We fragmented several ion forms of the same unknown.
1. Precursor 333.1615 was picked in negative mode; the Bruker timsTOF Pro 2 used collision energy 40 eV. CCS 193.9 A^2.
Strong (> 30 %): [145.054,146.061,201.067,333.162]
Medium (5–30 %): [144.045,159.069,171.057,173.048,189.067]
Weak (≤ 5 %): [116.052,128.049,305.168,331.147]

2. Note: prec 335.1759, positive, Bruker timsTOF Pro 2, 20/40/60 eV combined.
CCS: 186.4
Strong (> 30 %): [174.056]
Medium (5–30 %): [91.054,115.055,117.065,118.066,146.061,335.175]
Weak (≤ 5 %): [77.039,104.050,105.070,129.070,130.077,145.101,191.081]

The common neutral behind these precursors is 334.1688 from 333.1615 as [M-H]-, 334.1686 from 335.1759 as [M+H]+.
formula	C21H22N2O2
fragments	from the [M+H]+ precursor, 174.056 C10H8NO2+, 146.061 C9H8NO+, 118.066 C8H8N+, 115.055 C9H7+, 91.054 C7H7+
smiles	Cc1ccccc1C1(CNC(=O)c2ccc3c(c2)CCC(=O)N3)CC1
